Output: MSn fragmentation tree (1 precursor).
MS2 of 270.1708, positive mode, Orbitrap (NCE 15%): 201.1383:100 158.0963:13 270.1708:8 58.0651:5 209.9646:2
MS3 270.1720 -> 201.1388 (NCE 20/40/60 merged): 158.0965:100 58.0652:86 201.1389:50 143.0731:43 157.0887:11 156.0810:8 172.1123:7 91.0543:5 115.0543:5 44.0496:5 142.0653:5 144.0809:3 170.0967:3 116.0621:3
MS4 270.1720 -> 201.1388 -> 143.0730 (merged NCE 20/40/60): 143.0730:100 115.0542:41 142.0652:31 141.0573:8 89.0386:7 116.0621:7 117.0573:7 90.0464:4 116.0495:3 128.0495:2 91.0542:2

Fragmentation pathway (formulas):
C15H20N5+ -(C2H3N3)-> C13H17N2+ -(C3H8N)-> C10H9N+
{"adduct": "[M+H]+", "formula": "C15H19N5", "class": "Indoles and derivatives / Tryptamines and derivatives", "name": "rizatriptan", "smiles": "CN(C)CCc1c[nH]c2ccc(Cn3cncn3)cc12"}
